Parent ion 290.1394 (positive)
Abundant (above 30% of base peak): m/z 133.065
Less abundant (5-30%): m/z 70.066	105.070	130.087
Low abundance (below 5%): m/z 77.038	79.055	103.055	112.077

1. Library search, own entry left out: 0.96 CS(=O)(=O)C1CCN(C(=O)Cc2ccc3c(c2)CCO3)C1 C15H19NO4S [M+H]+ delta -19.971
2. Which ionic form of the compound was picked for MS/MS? [M+H]+
3. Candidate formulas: C9H16F5N5 (-1.6 ppm), C17H15N5 (-2.2 ppm), C16H19NO4 (+2.5 ppm), C14H24FNS2 (-4.5 ppm); 22 CHNOPSFCl formulas within 10 ppm
4. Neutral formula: C16H19NO4
5. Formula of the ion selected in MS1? C16H20NO4+
6. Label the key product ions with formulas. 133.065 C9H9O+, 130.087 C6H12NO2+, 105.070 C8H9+, 70.066 C4H8N+
7. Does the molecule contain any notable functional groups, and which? carboxylic acid, amide, benzene ring, pyrrolidine
8. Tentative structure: O=C(O)CC1CCCN1C(=O)Cc1ccc2c(c1)CCO2
9. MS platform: Bruker timsTOF Pro 2
10. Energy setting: 40 eV
11. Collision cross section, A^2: 167.9
